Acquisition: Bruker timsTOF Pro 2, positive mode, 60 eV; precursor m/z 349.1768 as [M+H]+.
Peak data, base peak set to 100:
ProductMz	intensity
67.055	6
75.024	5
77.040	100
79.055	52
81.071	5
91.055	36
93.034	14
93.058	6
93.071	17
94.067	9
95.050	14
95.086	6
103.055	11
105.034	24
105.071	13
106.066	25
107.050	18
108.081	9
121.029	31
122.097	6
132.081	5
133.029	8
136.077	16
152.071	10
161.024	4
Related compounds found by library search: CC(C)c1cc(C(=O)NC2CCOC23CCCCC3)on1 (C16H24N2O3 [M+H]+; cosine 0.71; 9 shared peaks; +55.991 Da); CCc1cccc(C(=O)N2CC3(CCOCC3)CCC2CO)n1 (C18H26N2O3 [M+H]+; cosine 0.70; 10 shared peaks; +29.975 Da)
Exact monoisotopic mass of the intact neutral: 348.1685
Assigned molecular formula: C18H24N2O5
Can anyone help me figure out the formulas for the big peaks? 91.055 C7H7+; 79.055 C6H7+; 77.040 C6H5+
Peaks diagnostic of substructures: 105.034 = benzoyl, 77.040 = phenyl
Translate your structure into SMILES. CNC(=O)c1cccc(OCC(=O)NC2CC(O)C23CCOCC3)c1
